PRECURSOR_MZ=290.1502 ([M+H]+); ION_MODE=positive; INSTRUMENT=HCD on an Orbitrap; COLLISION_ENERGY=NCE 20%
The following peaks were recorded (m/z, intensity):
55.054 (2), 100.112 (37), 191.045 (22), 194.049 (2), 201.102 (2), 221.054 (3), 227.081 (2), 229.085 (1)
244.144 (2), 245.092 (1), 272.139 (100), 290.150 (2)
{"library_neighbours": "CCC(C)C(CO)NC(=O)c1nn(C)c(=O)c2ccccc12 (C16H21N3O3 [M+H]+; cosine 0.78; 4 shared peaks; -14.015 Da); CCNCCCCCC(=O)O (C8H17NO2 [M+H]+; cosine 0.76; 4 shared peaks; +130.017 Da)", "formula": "C15H19N3O3", "smiles": "CCN(CC(C)(C)O)C(=O)c1n[nH]c(=O)c2ccccc12"}
